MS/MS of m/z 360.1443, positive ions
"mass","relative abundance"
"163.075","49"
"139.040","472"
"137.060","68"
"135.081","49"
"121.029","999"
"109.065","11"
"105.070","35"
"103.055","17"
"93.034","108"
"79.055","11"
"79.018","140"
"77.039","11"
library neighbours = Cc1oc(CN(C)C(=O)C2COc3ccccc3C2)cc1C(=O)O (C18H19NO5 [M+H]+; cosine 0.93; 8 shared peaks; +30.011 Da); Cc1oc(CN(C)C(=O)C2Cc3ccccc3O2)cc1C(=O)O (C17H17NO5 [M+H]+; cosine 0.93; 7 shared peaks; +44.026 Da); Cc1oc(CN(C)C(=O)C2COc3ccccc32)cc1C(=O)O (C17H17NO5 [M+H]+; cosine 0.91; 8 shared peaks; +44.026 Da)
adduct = [M+H]+
candidate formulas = C19H21NO6 (+0.4 ppm), C12H21N7O4S (-1.5 ppm), C14H22ClN5O4 (+2.8 ppm); 69 CHNOPSFCl formulas within 10 ppm
formula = C19H21NO6
fragments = 163.075 C10H11O2+; 139.040 C7H7O3+; 137.060 C8H9O2+; 135.081 C9H11O+; 121.029 C7H5O2+; 105.070 C8H9+; 93.034 C6H5O+; 79.018 C5H3O+
rdbe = 10
smiles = c1(C)oc(CN(C)C(=O)C2COc3cc(OC)ccc3C2)cc1C(=O)O
name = 5-{[1-(7-methoxy-3,4-dihydro-2H-1-benzopyran-3-yl)-N-methylformamido]methyl}-2-methylfuran-3-carboxylic acid
instrument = Bruker timsTOF Pro 2
collision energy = 60 eV
ccs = 187.3
